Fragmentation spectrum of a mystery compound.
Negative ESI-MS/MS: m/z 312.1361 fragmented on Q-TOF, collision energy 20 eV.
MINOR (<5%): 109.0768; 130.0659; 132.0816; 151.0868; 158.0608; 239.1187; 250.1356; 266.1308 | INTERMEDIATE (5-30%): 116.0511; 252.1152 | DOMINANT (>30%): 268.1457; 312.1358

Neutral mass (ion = [M-H]-): 312.1361 + 1.0073 = 313.1434 Da.
Only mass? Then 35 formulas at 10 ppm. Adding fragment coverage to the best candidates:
C14H20FN3O4 -1.3 ppm, 100%
C17H19N3O3 +2.3 ppm, 100%
C11H20N7O2P +5.6 ppm, 98%
Tie-break: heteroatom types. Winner C17H19N3O3 (+2.3 ppm, RDBE 10); runner-up C14H20FN3O4 needs more element kinds.
Identify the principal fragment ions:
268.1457 C16H18N3O-, loss of carbon dioxide (CO2)
252.1152 C15H14N3O-, loss of acetic acid (C2H4O2)
250.1356 C16H16N3-, loss of CH2O3
151.0868 C8H11N2O-, loss of C9H7NO2
130.0659 C9H8N-, loss of C8H10N2O3
116.0511 C8H6N-, loss of C9H12N2O3
Substructures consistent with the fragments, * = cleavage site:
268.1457 *CC1CN(C(=O)c2c(C)nn(C)c2C)c2ccccc21
252.1152 *C1CN(C(=O)c2c(C)nn(C)c2C)c2ccccc21
130.0659 *CC1CN(*)c2ccccc21
116.0511 *C1CN(*)c2ccccc21
Formula C17H19N3O3 - structure Cc1nn(C)c(C)c1C(=O)N1CC(CC(=O)O)c2ccccc21.
